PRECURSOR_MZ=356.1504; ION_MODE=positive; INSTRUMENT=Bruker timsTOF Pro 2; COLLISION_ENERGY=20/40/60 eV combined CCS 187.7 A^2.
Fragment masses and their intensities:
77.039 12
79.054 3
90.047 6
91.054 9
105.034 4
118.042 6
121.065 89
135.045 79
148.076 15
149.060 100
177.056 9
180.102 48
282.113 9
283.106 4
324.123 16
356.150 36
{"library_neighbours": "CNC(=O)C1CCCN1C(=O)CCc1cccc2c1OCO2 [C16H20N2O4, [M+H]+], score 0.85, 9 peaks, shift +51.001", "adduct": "[M+H]+", "formula": "C20H21NO5", "fragments": "149.060 C9H9O2+, 135.045 C8H7O2+, 121.065 C8H9O+", "diagnostic_ions": "135.045 = methylenedioxybenzyl or methoxybenzoyl; 91.054 = benzyl/tropylium; 77.039 = phenyl", "groups": "ester, amide, methoxy, benzene ring", "smiles": "COC(=O)c1ccc(CN(C)C(=O)CCc2ccc3c(c2)OCO3)cc1", "name": "methyl 4-{[3-(1,3-dioxaindan-5-yl)-N-methylpropanamido]methyl}benzoate"}
